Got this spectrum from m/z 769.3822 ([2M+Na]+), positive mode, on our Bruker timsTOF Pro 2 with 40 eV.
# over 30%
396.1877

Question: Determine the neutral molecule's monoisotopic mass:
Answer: 373.1977
Question: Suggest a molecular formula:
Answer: C18H26F3N3O2
